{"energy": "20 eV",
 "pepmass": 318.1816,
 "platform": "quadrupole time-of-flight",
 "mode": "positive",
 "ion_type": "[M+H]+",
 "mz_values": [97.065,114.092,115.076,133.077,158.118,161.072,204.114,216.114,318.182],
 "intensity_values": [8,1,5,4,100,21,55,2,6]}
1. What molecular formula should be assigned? C17H23N3O3
2. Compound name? {4-[methyl({[3-(3-methylphenyl)-1,2,4-oxadiazol-5-yl]methyl})amino]oxan-4-yl}methanol
3. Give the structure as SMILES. Cc1cccc(-c2noc(CN(C)C3(CO)CCOCC3)n2)c1
